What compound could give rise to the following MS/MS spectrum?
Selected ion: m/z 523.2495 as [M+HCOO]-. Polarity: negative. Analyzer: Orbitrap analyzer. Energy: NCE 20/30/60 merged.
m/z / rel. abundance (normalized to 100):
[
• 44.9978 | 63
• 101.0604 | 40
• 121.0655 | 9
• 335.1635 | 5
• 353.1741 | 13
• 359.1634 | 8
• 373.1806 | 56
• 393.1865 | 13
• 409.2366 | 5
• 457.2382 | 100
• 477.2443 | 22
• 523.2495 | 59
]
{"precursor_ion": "C28H37F2O7-", "formula": "C27H36F2O5", "class": "Steroids and steroid derivatives / Pregnane steroids", "groups": "ester; ketone; alcohol; steroid-type tetracycle", "name": "diflucortolone valerate", "smiles": "CCCCC(=O)OCC(=O)C1C(C)CC2C3CC(F)C4=CC(=O)C=CC4(C)C3(F)C(O)CC21C"}
